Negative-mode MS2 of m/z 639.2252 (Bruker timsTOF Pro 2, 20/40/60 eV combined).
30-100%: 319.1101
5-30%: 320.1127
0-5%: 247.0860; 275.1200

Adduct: [2M-H]-
Formula: C19H16N2O3
Smiles: O=C(O)CCc1ccc(NC(=O)c2ccc3ncccc3c2)cc1
Name: 3-[4-(quinoline-6-amido)phenyl]propanoic acid
